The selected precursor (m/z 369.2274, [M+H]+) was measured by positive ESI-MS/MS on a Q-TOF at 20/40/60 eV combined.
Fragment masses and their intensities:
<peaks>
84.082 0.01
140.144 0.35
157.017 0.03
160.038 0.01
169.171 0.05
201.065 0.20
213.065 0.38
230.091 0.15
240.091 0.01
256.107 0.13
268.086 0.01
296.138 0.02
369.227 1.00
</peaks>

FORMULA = C19H27F3N4
SMILES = Cn1c(CNC2CC(C)(C)NC(C)(C)C2)nc2cc(C(F)(F)F)ccc21
